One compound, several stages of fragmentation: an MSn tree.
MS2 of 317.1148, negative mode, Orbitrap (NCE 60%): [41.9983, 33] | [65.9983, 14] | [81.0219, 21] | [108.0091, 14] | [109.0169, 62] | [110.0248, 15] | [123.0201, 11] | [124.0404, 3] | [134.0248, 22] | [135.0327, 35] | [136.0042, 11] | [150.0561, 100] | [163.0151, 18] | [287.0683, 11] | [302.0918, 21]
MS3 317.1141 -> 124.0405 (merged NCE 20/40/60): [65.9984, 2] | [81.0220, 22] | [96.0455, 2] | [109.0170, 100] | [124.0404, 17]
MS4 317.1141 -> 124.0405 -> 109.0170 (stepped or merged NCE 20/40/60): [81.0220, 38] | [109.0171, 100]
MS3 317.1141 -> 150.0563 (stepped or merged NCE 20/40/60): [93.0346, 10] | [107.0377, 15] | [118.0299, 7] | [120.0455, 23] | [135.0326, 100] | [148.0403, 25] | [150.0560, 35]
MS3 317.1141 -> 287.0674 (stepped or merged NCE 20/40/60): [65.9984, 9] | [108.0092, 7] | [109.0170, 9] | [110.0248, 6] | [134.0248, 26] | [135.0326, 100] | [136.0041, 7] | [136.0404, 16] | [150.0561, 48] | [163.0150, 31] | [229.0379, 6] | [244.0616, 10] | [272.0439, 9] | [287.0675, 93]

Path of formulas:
C16H17N2O5- -(C10H11NO3)-> C6H6NO2- -(CH3)-> C5H3NO2-
C16H17N2O5- -(C8H9NO3)-> C8H8NO2-
C16H17N2O5- -(C2H6)-> C14H11N2O5-
1. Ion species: [M-H]-
2. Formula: C16H18N2O5
3. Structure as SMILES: COc1ccc(CNC(=O)c2cc(=O)c(OC)c[nH]2)cc1OC
